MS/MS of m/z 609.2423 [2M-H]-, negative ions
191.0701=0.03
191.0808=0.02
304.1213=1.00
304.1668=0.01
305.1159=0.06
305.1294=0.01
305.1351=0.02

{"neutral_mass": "305.1263", "formula": "C16H19NO5", "fragments": "304.1213 C16H18NO5-, 191.0701 C11H11O3-", "smiles": "O=C(O)C1COCCN1C(=O)COc1ccc2c(c1)CCC2", "instrument": "Bruker timsTOF Pro 2", "collision_energy": "20 eV", "ccs": "236.4"}
